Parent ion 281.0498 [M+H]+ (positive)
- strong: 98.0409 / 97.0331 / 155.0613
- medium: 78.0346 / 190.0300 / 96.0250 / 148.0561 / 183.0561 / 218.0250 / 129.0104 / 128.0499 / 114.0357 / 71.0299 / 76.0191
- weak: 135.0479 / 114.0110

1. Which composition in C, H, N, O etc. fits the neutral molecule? C13H10ClFN2O2
2. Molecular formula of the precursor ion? C13H11ClFN2O2+
3. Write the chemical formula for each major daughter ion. 129.0104 C6H6ClO+, 114.0110 C5H5ClN+, 98.0409 C5H5FN+, 97.0331 C5H4FN+, 96.0250 C5H3FN+
4. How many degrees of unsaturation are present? 9
5. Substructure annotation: amide; methoxy; benzene ring; pyridine; aryl fluoride; aryl chloride
6. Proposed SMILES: COc1cc(NC(=O)c2ccncc2F)ccc1Cl
7. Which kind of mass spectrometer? Bruker timsTOF Pro 2
8. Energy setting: 60 eV
9. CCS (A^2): 170.5
